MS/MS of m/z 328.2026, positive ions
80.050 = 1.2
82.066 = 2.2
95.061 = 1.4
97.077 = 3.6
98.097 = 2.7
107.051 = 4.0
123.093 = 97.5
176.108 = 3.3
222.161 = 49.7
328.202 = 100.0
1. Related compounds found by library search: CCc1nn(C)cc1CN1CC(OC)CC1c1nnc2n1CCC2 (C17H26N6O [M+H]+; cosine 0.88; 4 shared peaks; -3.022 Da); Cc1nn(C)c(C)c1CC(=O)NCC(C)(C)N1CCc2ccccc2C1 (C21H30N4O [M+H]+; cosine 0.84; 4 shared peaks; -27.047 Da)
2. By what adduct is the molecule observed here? [M+H]+
3. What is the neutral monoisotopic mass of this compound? 327.1947
4. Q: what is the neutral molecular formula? C19H25N3O2
5. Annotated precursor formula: C19H26N3O2+
6. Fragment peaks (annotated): 222.161 C12H20N3O+; 176.108 C11H14NO+; 123.093 C7H11N2+; 107.051 C7H7O+; 97.077 C5H9N2+
7. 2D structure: c12ccccc1OC(C)(C)CN(C(=O)C(C)n1nc(C)cc1C)C2
8. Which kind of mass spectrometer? Bruker timsTOF Pro 2
9. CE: 20/40/60 eV combined
10. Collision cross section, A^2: 176.7
